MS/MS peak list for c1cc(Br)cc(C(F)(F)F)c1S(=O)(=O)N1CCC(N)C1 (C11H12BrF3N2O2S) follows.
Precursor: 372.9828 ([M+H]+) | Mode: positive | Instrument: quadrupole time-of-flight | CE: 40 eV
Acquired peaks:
85.077 2
219.933 34
222.937 100
248.902 3
286.899 51
355.956 7
CCS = 171.1
